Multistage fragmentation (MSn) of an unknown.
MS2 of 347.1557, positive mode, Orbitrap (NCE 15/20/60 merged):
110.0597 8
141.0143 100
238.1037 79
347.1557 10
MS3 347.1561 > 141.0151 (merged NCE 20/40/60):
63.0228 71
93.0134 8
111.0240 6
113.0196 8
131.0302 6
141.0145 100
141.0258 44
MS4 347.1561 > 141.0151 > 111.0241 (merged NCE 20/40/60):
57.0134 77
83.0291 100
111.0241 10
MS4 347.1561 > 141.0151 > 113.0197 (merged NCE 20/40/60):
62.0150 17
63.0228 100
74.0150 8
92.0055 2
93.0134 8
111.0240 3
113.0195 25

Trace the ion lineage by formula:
C19H21F2N2O2+ -(C12H18N2O)-> C7H3F2O+ -(CO)-> C6H3F2+
Adduct: [M+H]+
Formula: C19H20F2N2O2
Smiles: Fc1cccc(F)c1C(=O)N1CCC(COc2ncccc2C)CC1
